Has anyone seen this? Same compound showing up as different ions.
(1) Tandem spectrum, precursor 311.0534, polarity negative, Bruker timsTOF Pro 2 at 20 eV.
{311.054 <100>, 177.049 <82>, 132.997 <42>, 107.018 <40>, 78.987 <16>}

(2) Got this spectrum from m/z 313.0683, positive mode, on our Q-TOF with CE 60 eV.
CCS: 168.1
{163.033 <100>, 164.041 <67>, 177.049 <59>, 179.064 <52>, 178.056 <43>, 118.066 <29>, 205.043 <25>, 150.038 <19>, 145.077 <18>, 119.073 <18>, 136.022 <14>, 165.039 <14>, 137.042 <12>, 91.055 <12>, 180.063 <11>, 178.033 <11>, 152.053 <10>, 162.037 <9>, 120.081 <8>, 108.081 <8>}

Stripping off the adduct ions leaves 312.0607 from 311.0534 as [M-H]-; 312.0610 from 313.0683 as [M+H]+.
{"formula": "C13H16N2O3S2", "fragments": "from the [M+H]+ precursor, 179.064 C9H11N2S+; 178.056 C9H10N2S+; 177.049 C9H9N2S+; 164.041 C8H8N2S+; 163.033 C8H7N2S+", "smiles": "CCS(=O)(=O)CC(=O)Nc1nc2c(C)ccc(C)c2s1"}
